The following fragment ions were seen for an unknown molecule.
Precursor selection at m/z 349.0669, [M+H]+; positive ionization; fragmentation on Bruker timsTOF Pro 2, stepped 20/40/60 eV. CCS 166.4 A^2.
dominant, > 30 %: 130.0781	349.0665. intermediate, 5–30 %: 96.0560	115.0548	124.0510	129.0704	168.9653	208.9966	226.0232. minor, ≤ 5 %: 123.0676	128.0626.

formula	C15H17BrN4O
smiles	Cc1n[nH]c(CC(=O)N2CC(Cc3ccc(Br)cc3)C2)n1
name	1-{3-[(4-bromophenyl)methyl]azetidin-1-yl}-2-(3-methyl-1H-1,2,4-triazol-5-yl)ethan-1-one
